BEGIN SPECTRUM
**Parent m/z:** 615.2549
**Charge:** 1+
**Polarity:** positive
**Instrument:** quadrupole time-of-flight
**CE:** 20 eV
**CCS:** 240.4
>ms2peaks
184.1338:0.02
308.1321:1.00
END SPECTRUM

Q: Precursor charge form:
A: [2M+H]+
Q: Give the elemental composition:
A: C16H21NO3S
Q: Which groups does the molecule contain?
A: carboxylic acid; amide; piperidine; thiophene
Q: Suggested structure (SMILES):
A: O=C(O)C1CCC2CCCCC2N1C(=O)Cc1ccsc1
